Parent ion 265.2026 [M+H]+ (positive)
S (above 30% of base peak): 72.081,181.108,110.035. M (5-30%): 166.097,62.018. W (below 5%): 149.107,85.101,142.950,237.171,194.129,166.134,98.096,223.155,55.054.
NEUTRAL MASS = 264.1950
FORMULA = C14H24N4O
FRAGMENTS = 237.171 C12H21N4O+; 194.129 C10H16N3O+; 181.108 C8H13N4O+; 166.134 C9H16N3+; 149.107 C9H13N2+; 110.035 C4H4N3O+; 85.101 C6H13+; 72.081 C4H10N+
SMILES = CC(C)CC(C)n1nccc1NC(=O)N1CC(C)C1
INSTRUMENT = Orbitrap ID-X
COLLISION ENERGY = NCE 30
